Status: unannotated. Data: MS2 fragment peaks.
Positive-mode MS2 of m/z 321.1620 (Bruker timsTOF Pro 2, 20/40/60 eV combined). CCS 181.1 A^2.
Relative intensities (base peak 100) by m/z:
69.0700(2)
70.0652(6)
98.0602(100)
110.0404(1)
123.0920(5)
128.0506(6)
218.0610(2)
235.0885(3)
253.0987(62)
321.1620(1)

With [M+H]+ as the ion type, we get M = 321.1620 - 1.0073 = 320.1547.
Formula: C17H21FN2O3, +3.4 ppm, RDBE 8 (one of 36 candidates at 10 ppm).
The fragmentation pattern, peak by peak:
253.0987 C12H14FN2O3+, loss of C5H8
235.0885 C12H12FN2O2+, loss of C5H10O
128.0506 C6H7FNO+, loss of C11H15NO2
98.0602 C5H8NO+, loss of C12H14FNO2
70.0652 C4H8N+, loss of C13H14FNO3
The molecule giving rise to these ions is c1cc(F)cc(OC2CCCC2)c1NC(=O)C1CCCC(=O)N1 (C17H21FN2O3).
